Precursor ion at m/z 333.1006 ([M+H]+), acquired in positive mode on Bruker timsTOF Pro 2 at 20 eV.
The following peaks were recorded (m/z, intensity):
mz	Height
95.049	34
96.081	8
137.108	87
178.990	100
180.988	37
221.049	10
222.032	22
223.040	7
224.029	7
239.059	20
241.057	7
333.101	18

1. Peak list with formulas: 178.990 C9H4ClO2+; 137.108 C8H13N2+; 95.049 C6H7O+
2. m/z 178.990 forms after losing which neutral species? C8H14N2O
3. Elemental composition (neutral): C17H17ClN2O3
4. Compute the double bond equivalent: 10
5. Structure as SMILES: O=C1CC2(CCC2)N(C(=O)c2ccc(Cl)c3occc23)CCN1
